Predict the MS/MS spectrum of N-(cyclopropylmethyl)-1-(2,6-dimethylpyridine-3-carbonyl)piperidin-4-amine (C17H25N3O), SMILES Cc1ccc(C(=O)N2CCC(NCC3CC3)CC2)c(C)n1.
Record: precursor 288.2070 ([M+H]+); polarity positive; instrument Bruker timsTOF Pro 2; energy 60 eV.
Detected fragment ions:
Strong (>30%) at m/z 77.0391 [C6H5+]	79.0551 [C6H7+]	106.0659 [C7H8N+].
Medium (5-30%) at m/z 134.0610 [C8H8NO+].
